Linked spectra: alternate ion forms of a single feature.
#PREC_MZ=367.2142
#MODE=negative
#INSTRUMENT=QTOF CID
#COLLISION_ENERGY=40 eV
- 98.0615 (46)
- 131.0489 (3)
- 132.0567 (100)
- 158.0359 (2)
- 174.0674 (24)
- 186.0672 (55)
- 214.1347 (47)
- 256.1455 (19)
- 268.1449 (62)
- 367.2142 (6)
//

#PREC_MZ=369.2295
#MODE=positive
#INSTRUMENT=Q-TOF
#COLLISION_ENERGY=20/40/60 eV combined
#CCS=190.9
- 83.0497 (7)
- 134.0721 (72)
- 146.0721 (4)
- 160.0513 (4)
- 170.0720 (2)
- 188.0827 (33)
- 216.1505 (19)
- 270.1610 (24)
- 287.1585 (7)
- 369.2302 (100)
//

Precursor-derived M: 368.2215 from 367.2142 as [M-H]-, 368.2222 from 369.2295 as [M+H]+.
- Deduce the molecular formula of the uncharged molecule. C21H28N4O2
- Exercise: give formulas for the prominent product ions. from the [M+H]+ precursor, 270.1610 C16H20N3O+, 216.1505 C13H18N3+, 188.0827 C10H10N3O+, 134.0721 C7H8N3+, 83.0497 C5H7O+
- SMILES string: c1ccc2c(c1)nc(NC(=O)CCNC(=O)C1CC1C)n2C1CCCCC1
